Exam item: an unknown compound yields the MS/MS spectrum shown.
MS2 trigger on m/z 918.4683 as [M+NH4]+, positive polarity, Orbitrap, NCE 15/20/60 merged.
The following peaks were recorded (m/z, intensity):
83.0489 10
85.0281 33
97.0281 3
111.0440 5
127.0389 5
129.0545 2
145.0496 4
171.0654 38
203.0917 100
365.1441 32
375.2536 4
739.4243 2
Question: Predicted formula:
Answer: C44H68O19
Question: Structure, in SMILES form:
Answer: COC1CC(OC2CCC3(C)C(CCC4C3CCC3(C)C(C5=CC(=O)OC5)C(OC(C)=O)CC43O)C2)OC(C)C1OC1OC(COC2OC(CO)C(O)C(O)C2O)C(O)C(O)C1O
Question: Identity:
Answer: challenge-055
Question: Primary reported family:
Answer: Apocynaceae
